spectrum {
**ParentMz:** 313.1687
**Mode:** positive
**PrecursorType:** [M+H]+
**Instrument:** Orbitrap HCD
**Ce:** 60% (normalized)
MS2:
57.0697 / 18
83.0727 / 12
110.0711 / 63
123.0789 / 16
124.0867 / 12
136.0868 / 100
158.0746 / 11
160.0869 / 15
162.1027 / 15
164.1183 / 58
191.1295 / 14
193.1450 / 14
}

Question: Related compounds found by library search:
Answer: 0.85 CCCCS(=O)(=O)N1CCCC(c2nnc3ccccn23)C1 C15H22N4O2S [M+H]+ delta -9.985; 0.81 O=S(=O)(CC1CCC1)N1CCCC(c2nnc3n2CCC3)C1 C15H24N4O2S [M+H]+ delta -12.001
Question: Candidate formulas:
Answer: C12H26FN2O4P (0.0 ppm), C14H24N4O2S (-1.8 ppm), C13H28O6S (+2.4 ppm), C16H25ClN2O2 (+3.1 ppm), C14H21F5N2 (-3.4 ppm); 13 CHNOPSFCl formulas within 5 ppm
Question: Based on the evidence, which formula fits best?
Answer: C14H24N4O2S
Question: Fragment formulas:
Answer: 193.1450 C10H17N4+; 164.1183 C9H14N3+; 162.1027 C9H12N3+; 160.0869 C9H10N3+; 136.0868 C7H10N3+; 123.0789 C6H9N3+; 110.0711 C5H8N3+; 57.0697 C4H9+
Question: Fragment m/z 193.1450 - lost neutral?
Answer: C4H8O2S
Question: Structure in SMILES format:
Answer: CC(C)CS(=O)(=O)N1CCCC(c2nnc3n2CCC3)C1
